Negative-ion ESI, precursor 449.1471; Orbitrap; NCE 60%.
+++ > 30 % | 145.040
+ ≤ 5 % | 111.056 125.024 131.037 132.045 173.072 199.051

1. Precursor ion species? [M-H]-
2. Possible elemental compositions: C23H22N4O6 (+1.0 ppm), C18H29Cl2FN6S (+1.8 ppm), C13H20F2N10O6 (+1.9 ppm), C15H33Cl2N4O5P (-4.9 ppm); 132 CHNOPSFCl formulas within 5 ppm
3. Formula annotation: C23H22N4O6
4. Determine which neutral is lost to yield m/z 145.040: C15H16N2O5
5. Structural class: Benzodiazines
6. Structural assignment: CC1(C)C(=O)N2c3ccccc3C(O)(CC(C(=O)O)n3cnc4ccccc4c3=O)C2N1O
